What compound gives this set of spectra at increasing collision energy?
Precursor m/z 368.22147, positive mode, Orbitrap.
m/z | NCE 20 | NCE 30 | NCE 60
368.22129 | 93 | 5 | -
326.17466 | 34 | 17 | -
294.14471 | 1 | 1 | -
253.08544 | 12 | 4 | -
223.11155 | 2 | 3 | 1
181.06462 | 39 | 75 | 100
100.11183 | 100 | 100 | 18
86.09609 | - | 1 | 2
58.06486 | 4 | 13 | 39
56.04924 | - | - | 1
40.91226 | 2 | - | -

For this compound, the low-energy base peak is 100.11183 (C6H14N+) and the high-energy base peak is 181.06462 (C13H9O+).
1. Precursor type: [M]+
2. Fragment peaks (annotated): 326.17466 C20H24NO3+, 253.08544 C16H13O3+, 181.06462 C13H9O+, 100.11183 C6H14N+
3. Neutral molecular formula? C23H30NO3+
4. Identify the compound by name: propantheline
5. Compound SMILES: CC(C)[N+](C)(CCOC(=O)C1c2ccccc2Oc2ccccc21)C(C)C
